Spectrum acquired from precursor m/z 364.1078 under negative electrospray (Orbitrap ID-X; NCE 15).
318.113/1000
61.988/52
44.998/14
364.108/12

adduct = [M+Cl]-
formula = C17H19N3O4
smiles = C1(=O)CC(NC(=O)NCc2ccco2)CN1c1cccc(OC)c1
